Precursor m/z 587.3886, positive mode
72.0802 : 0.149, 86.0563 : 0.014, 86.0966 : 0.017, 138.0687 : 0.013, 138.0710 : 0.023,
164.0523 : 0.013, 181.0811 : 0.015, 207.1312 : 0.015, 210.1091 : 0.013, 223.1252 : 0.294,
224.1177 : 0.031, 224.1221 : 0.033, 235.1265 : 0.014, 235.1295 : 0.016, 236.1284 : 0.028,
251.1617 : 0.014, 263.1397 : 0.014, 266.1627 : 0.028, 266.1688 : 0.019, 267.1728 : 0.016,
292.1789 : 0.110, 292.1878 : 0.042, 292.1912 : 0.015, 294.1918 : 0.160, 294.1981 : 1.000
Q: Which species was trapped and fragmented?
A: [2M+H]+
Q: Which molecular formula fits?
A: C16H24FN3O
Q: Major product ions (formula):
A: 294.1981 C16H25FN3O+; 224.1177 C14H14N3+; 72.0802 C4H10N+
Q: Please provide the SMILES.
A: c1(N2CCN(CC)CC2)ccc(C(=O)NC(C)C)cc1F
Q: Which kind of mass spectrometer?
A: Bruker timsTOF Pro 2
Q: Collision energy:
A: 60 eV
Q: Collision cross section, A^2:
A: 253.8
